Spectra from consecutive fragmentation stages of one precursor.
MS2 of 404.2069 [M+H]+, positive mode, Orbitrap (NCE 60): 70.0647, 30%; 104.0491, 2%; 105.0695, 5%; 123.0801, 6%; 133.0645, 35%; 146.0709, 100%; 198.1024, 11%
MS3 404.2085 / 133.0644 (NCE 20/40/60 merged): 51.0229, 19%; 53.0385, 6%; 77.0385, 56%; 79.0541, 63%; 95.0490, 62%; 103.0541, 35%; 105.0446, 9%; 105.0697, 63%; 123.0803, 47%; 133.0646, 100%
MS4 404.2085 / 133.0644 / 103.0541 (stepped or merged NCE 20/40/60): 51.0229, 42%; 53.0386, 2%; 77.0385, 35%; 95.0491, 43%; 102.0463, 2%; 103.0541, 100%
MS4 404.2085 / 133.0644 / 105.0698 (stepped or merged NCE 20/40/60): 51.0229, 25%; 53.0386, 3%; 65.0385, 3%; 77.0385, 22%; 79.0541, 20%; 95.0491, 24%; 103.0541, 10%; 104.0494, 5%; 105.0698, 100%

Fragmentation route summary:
C23H26N5O2+, minus C14H17N5O gives C9H9O+, minus CH2O gives C8H7+
C23H26N5O2+, minus C14H17N5O gives C9H9O+, minus CO gives C8H9+
Question: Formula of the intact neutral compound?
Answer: C23H25N5O2
Question: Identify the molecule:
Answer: 3,5-dimethyl-N-{2-oxo-2-[2-(3-phenyl-1H-1,2,4-triazol-5-yl)pyrrolidin-1-yl]ethyl}benzamide
Question: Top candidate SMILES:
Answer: Cc1cc(C)cc(C(=O)NCC(=O)N2CCCC2c2nc(-c3ccccc3)n[nH]2)c1
